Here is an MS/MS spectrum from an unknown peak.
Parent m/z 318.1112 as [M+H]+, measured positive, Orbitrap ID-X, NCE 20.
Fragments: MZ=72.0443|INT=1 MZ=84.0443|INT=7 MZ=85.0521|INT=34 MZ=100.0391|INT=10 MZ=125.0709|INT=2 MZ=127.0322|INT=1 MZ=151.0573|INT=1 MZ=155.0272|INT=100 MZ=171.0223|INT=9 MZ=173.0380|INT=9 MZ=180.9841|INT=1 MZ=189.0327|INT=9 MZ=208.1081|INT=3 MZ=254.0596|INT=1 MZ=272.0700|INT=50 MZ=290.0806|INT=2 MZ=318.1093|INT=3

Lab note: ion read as [M+H]+, so M = 318.1112 - 1.0073 = 317.1039 Da.
29 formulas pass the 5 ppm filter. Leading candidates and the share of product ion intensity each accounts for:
C10H21FNO7P -0.1 ppm, 89%
C11H21ClFNO6 -0.7 ppm, 90%
C12H19N3O5S -1.9 ppm, 100%
C11H17FN5O3P -4.4 ppm, 92%
Of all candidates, C12H19N3O5S explains the product ions best (-1.9 ppm, RDBE 5).
Proposed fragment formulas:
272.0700 C10H14N3O4S+, loss of ethanol (C2H6O)
189.0327 C6H9N2O3S+, loss of C6H11NO2
173.0380 C6H9N2O2S+, loss of C6H11NO3
171.0223 C6H7N2O2S+, loss of C6H13NO3
85.0521 C4H7NO+, loss of C8H13N2O4S
84.0443 C4H6NO+, loss of C8H14N2O4S
Product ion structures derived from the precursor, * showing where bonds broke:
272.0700 *C(=O)c1cn(CC)nc1S(=O)(=O)N1CCOCC1
189.0327 *C(=O)c1cn(CC)nc1S(*)(=O)=O
85.0521 *N1CCOCC1
84.0443 *N1CCOCC1
All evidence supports C12H19N3O5S with the connectivity CCOC(=O)c1cn(CC)nc1S(=O)(=O)N1CCOCC1.
